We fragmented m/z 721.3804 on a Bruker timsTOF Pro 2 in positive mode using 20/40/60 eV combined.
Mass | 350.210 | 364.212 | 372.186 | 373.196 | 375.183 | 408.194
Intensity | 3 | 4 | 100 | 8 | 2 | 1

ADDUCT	[2M+Na]+
FORMULA	C19H25F2N3O
